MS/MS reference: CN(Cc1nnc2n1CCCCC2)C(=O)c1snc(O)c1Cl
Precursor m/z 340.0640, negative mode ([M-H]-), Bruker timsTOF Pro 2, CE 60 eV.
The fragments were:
mz,intensity,formula
73.9694,100,
122.0608,3,
132.9396,26,C3ClNOS-
135.0692,6,
